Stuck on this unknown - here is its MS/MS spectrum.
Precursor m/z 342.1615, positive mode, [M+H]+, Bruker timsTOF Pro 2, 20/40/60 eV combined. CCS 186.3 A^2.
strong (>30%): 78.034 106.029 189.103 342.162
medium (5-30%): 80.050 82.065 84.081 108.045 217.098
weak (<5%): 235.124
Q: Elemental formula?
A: C19H20FN3O2
Q: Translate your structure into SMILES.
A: CN(C(=O)C1CCCCN1C(=O)c1cccnc1)c1ccc(F)cc1
